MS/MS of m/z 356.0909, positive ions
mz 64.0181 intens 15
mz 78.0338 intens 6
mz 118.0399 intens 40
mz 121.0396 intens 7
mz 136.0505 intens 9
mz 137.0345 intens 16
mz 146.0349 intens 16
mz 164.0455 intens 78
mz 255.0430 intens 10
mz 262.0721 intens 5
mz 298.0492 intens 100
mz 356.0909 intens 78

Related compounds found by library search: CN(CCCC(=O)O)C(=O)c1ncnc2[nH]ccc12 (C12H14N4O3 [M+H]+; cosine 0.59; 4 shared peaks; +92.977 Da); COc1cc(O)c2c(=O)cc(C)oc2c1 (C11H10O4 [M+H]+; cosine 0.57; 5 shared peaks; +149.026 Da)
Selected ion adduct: [M+H]+
Formulas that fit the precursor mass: C17H14ClN5O2 (+0.1 ppm), C11H15F2N3O8 (+2.5 ppm), C13H12F3N7S (+2.6 ppm); 54 CHNOPSFCl formulas within 5 ppm
Chemical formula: C17H14ClN5O2
Write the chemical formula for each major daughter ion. 298.0492 C14H9ClN5O+, 262.0721 C14H8N5O+
Anyone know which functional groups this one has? alcohol; benzene ring; pyridine; pyrimidine; aryl chloride
Output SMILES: O=c1c2cnc3nc(-c4ccc(Cl)cc4)nn3c2ccn1CCCO
MS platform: Orbitrap ID-X, MSn scans merged into one pseudo-MS2
Collision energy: NCE 20/40/60 merged
